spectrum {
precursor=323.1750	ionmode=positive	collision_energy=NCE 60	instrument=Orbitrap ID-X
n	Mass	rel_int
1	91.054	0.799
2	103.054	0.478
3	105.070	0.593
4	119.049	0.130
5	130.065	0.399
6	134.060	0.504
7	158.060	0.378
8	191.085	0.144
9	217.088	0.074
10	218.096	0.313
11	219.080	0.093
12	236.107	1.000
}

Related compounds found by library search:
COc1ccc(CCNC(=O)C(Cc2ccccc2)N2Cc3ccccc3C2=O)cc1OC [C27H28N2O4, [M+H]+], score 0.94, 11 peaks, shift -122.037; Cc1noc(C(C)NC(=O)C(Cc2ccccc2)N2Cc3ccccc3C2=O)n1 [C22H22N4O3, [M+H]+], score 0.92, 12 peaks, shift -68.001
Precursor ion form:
[M+H]+
From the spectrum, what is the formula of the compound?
C20H22N2O2
Precursor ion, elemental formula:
C20H23N2O2+
Peaks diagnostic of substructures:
91.054 = benzyl/tropylium
Please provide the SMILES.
c1ccc(CC(C(=O)NC(C)C)N2Cc3ccccc3C2=O)cc1
